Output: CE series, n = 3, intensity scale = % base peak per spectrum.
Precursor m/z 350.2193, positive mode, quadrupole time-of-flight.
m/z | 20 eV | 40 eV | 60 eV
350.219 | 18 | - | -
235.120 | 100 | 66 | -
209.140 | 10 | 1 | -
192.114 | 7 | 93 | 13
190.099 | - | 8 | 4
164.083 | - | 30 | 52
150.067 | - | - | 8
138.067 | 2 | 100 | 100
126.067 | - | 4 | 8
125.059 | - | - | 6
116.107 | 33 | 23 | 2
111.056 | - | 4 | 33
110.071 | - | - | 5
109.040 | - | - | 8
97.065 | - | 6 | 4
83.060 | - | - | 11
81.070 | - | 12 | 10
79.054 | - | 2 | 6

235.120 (C11H15N4O2+) rules the low-energy spectrum, and 138.067 (C6H8N3O+) rules the high-energy one.
{"adduct": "[M+H]+", "fragments": "235.120 C11H15N4O2+; 192.114 C10H14N3O+; 164.083 C8H10N3O+; 138.067 C6H8N3O+; 116.107 C6H14NO+; 111.056 C5H7N2O+; 83.060 C4H7N2+; 81.070 C6H9+", "formula": "C17H27N5O3", "smiles": "Cn1ccnc(N2CCC(NC(=O)NCCC3CCCO3)CC2)c1=O"}
